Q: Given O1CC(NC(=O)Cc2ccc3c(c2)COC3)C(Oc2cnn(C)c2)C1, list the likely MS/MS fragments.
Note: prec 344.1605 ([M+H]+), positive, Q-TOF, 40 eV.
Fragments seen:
strong (>30%): 184.108 [C8H14N3O2+] 133.065 [C9H9O+] 105.070 [C8H9+] 99.056 [C4H7N2O+]
medium (5-30%): 230.118 [C14H16NO2+] 167.082 [C8H11N2O2+] 137.071 [C7H9N2O+] 111.056 [C5H7N2O+]
Collision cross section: 173.2
